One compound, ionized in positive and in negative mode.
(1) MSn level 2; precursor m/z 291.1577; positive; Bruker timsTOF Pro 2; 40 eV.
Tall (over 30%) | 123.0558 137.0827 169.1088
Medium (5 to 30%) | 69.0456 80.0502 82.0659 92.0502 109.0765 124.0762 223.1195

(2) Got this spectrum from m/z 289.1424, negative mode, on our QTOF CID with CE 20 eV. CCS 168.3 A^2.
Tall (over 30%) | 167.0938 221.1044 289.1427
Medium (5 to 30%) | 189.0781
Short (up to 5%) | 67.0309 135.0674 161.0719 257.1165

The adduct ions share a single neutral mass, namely 290.1504 from 291.1577 as [M+H]+; 290.1497 from 289.1424 as [M-H]-.
Predicted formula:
C13H18N6O2
Peak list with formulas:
from the [M+H]+ precursor, 169.1088 C7H13N4O+; 137.0827 C6H9N4+; 123.0558 C6H7N2O+; 92.0502 C6H6N+; 80.0502 C5H6N+
Suggested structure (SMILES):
COC1CN(C(=O)CCn2cccn2)CC1c1c[nH]nn1
